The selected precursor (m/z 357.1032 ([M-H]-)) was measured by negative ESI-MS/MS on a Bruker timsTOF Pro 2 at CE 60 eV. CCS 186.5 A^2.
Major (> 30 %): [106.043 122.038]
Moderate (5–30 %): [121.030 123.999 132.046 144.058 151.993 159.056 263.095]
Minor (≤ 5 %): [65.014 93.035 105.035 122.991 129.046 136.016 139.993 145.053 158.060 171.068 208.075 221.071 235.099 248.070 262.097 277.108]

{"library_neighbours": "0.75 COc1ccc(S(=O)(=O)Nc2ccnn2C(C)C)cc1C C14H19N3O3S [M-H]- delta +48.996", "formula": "C17H18N4O3S", "precursor_ion": "C17H17N4O3S-", "fragments": "144.058 C8H6N3-", "smiles": "COc1ccc(S(=O)(=O)Nc2cc(-c3ccncc3)nn2C)c(C)c1"}
